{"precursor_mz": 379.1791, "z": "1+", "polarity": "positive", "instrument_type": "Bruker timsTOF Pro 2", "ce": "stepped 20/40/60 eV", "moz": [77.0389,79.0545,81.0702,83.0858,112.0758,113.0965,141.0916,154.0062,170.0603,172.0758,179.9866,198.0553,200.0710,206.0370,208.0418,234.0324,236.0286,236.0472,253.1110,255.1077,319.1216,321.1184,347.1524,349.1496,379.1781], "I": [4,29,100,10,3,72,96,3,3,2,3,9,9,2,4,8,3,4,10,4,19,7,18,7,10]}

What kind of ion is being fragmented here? [M+H]+. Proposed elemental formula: C20H27ClN2O3. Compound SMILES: C1CCCN(C(=O)c2ccc(Cl)c(NC(=O)C3(CCOC)CCC3)c2)C1. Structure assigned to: N-[2-chloro-5-(piperidine-1-carbonyl)phenyl]-1-(2-methoxyethyl)cyclobutane-1-carboxamide.
